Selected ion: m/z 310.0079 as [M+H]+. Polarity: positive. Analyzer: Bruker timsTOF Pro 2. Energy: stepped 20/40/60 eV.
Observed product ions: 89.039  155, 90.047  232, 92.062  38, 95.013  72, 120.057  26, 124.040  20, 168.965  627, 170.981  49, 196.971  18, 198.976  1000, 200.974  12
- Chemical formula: C13H12BrNO3
- Canonical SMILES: COc1ccc(Br)cc1CNC(=O)c1ccco1
